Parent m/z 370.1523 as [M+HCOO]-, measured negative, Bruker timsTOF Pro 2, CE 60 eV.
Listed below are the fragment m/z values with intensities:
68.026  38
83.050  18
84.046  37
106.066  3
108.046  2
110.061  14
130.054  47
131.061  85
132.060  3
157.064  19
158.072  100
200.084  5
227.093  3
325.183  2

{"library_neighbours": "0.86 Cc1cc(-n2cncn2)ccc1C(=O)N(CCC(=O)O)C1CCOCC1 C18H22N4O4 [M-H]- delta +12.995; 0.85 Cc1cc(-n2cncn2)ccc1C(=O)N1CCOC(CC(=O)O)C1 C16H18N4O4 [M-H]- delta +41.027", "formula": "C17H19N5O2", "fragments": "158.072 C9H8N3-, 84.046 C4H6NO-, 68.026 C2H2N3-", "smiles": "C1CC1C(=O)NC1CN(C(=O)c2ccc(-n3cncn3)cc2C)C1"}
